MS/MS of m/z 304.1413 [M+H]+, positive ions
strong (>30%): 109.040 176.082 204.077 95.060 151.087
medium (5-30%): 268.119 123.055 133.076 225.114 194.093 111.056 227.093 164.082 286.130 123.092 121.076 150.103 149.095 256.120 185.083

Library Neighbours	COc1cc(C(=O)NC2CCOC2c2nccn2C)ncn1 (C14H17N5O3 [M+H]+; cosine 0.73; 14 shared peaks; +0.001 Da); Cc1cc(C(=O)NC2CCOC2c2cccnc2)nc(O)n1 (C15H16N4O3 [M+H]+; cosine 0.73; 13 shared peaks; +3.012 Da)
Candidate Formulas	C11H18FN5O4 (-0.9 ppm), C14H17N5O3 (+2.9 ppm), C12H14FN9 (-5.3 ppm), C9H17F4N5O2 (+7.2 ppm), C11H21N5O3S (-8.2 ppm); 29 CHNOPSFCl formulas within 10 ppm
Formula	C14H17N5O3
Fragments	268.119 C14H14N5O+, 204.077 C10H10N3O2+, 176.082 C9H10N3O+, 151.087 C8H11N2O+, 133.076 C8H9N2+, 123.055 C6H7N2O+, 109.040 C5H5N2O+, 95.060 C5H7N2+
Smiles	c1cnc(OC)nc1C(=O)NC1CCOC1c1ccnn1C
Instrument	Bruker timsTOF Pro 2
Collision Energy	40 eV
Ccs	174.6
